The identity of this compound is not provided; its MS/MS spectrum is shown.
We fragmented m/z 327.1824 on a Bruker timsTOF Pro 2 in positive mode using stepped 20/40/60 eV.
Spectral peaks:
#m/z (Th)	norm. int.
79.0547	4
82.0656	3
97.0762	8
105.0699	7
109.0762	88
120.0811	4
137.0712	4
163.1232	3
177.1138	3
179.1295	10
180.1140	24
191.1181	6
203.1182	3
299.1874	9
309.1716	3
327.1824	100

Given [M+H]+, one obtains M = 327.1824 - 1.0073 = 326.1751 Da.
33 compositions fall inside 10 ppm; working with C18H22N4O2 (+2.6 ppm; RDBE 10).
Consistent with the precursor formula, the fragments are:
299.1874 C17H23N4O+, loss of carbon monoxide (CO)
191.1181 C11H15N2O+, loss of C7H8N2O
180.1140 C9H14N3O+, loss of C9H9NO
179.1295 C9H15N4+, loss of C9H8O2
137.0712 C7H9N2O+, loss of C11H14N2O
120.0811 C8H10N+, loss of C10H13N3O2
109.0762 C6H9N2+, loss of C12H14N2O2
105.0699 C8H9+, loss of C10H14N4O2
97.0762 C5H9N2+, loss of C13H14N2O2
Structural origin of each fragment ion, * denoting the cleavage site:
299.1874 *NCCN(C(=O)Cn1nc(C)cc1C)C(*)c1cccc(C)c1
191.1181 *N1CCNC(=O)C1c1cccc(C)c1
180.1140 *CCN(*)C(=O)Cn1nc(C)cc1C
137.0712 *C(=O)Cn1nc(C)cc1C
Identified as C(C(=O)N1CCNC(=O)C1c1cccc(C)c1)n1nc(C)cc1C (molecular formula C18H22N4O2).
